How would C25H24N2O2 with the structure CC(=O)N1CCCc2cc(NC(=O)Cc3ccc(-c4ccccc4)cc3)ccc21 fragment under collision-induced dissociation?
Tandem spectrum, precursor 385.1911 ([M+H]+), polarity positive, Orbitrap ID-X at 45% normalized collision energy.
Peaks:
[121.0760=15 [C7H9N2+] | 148.0995=23 [C9H12N2+] | 149.1074=50 [C9H13N2+] | 167.0857=59 [C13H11+] | 191.1180=100 [C11H15N2O+] | 315.1497=14 [C21H19N2O+] | 343.1807=22 [C23H23N2O+] | 385.1914=33 [C25H25N2O2+]]
